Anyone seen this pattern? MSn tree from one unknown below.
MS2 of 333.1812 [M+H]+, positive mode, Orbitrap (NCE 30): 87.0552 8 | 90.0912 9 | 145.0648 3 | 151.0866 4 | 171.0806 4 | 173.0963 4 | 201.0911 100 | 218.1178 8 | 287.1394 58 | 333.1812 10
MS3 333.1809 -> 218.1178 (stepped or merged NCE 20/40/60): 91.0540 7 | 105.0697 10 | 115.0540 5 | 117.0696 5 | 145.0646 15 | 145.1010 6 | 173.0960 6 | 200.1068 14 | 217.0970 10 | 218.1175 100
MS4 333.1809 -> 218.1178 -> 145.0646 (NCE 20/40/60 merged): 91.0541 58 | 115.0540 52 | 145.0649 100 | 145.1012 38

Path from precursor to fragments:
C18H25N2O4+ -(C5H9NO2)-> C13H16NO2+ -(C3H7NO)-> C10H9O+
Q: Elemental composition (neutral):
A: C18H24N2O4
Q: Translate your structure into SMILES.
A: C1COC2C3NC(=O)N(CCOCC)C2(C1)Oc1ccc(C)cc13
